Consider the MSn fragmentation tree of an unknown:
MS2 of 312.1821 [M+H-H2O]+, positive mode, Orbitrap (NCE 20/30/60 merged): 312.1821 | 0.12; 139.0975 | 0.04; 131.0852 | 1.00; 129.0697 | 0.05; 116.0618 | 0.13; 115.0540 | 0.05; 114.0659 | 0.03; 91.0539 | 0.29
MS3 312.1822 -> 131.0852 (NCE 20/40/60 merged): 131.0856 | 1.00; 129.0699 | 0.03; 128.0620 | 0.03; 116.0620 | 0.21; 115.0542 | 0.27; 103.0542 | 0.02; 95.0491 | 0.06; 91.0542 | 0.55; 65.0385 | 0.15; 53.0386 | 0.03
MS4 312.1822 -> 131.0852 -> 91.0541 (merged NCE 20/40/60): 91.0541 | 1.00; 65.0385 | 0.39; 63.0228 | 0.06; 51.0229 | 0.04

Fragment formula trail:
C17H22N5O+ -(C7H11N5O)-> C10H11+ -(C3H4)-> C7H7+
Q: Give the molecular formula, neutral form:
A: C17H23N5O2
Q: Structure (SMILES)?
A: C1Cn2nc(C)nc2CN1C(=O)NCc1ccc(C(C)(C)O)cc1
